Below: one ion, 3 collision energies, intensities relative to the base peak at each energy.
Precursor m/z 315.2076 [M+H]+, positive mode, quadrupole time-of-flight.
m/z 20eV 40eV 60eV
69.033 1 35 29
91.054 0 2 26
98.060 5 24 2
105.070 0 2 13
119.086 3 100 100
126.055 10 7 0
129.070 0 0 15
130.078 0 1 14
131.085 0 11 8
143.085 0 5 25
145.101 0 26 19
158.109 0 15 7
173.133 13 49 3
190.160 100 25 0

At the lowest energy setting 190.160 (C13H20N+) is the base peak; at the highest, 119.086 (C9H11+) is.
1. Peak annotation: 190.160 C13H20N+, 173.133 C13H17+, 158.109 C12H14+, 145.101 C11H13+, 143.085 C11H11+, 131.085 C10H11+, 130.078 C10H10+, 129.070 C10H9+
2. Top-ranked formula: C19H26N2O2
3. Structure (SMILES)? Cc1cccc(C2CCCCN2C(=O)CNC(=O)C2CC2)c1C
4. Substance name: N-{2-[2-(2,3-dimethylphenyl)piperidin-1-yl]-2-oxoethyl}cyclopropanecarboxamide
